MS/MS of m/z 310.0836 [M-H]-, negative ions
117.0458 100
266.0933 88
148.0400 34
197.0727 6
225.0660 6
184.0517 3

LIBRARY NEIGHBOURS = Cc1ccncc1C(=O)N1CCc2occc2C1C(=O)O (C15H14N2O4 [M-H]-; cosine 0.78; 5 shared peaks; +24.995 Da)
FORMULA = C16H13N3O4
NEUTRAL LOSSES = CO2 (carbon dioxide) to 266.0933
SMILES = Cc1occc1C(=O)Nc1ccccc1-n1ccc(C(=O)O)n1
INSTRUMENT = Bruker timsTOF Pro 2
COLLISION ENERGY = 20 eV
CCS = 253.7
